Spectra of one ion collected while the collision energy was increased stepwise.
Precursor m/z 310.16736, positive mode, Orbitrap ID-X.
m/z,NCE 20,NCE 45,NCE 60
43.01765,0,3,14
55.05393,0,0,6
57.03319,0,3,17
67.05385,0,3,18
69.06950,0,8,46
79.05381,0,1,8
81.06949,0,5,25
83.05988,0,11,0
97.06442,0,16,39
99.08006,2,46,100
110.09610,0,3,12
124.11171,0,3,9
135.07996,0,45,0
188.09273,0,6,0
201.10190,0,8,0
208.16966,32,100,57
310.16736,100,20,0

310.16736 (C16H25ClN3O+) rules the low-energy spectrum, and 99.08006 (C6H11O+) rules the high-energy one.
What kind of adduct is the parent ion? [M+H]+. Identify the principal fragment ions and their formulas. 135.07996 C9H11O+, 110.09610 C7H12N+, 99.08006 C6H11O+, 97.06442 C6H9O+, 81.06949 C6H9+, 69.06950 C5H9+, 67.05385 C5H7+, 57.03319 C3H5O+. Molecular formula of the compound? C16H24ClN3O. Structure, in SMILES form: Clc1cnn(C2CC3CCC(C2)N3CC2CCOCC2)c1.
